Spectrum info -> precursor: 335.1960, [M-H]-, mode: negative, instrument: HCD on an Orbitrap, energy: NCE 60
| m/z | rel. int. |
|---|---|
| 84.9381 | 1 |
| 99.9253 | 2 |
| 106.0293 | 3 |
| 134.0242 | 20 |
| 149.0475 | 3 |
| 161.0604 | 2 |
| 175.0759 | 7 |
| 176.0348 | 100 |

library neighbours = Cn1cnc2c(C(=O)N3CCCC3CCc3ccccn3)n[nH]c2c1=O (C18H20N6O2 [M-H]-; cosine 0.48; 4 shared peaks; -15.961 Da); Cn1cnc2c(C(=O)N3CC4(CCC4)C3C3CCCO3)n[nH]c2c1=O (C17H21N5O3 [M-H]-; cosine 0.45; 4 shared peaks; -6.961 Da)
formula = C18H28N2O4
fragments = 176.0348 C9H6NO3-, 175.0759 C11H11O2-, 149.0475 C8H7NO2-
class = Organic oxygen compounds > Organooxygen compounds > Carbonyl compounds
groups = amide, ketone, alcohol, secondary amine, benzene ring
smiles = CCCC(=O)Nc1ccc(OCC(O)CNC(C)C)c(C(C)=O)c1
name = acebutolol
